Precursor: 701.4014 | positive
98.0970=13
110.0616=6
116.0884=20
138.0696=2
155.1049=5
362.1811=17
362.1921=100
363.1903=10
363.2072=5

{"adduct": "[2M+Na]+", "neutral_mass": "339.2071", "formula": "C16H26FN5O2", "fragments": "116.0884 C6H11FN+, 98.0970 C6H12N+", "smiles": "CCN(CC(=O)NCC1CC(F)CN1Cc1noc(C)n1)C1CC1", "instrument": "Bruker timsTOF Pro 2", "collision_energy": "stepped 20/40/60 eV"}
